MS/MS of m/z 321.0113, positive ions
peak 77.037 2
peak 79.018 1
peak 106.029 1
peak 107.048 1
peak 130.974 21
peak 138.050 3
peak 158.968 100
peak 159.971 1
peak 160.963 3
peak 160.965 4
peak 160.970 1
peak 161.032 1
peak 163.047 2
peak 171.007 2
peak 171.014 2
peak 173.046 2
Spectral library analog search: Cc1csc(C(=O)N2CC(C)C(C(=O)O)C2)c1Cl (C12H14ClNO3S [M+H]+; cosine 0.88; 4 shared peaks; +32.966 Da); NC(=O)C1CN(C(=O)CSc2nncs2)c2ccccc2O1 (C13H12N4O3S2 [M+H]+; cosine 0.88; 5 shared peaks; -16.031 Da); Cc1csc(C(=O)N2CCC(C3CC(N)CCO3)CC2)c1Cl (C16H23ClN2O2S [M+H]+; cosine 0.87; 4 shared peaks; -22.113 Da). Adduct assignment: [M+H]+. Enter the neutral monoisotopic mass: 320.0038. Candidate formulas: C12H8N4O3S2 (+0.8 ppm), C10H15Cl2FO4S (-3.7 ppm), C12H2F6N2O2 (+6.2 ppm), C12H8F3O5P (-6.6 ppm); 97 CHNOPSFCl formulas within 10 ppm. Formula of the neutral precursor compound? C12H8N4O3S2. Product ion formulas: 130.974 C3H3N2S2+. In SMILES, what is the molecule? c1nnc(SCc2nc(-c3ccc4c(c3)OCO4)no2)s1. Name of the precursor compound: 3-(1,3-dioxaindan-5-yl)-5-[(1,3,4-thiadiazol-2-ylsulfanyl)methyl]-1,2,4-oxadiazole. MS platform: Bruker timsTOF Pro 2. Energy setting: 20/40/60 eV combined. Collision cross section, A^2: 168.0.
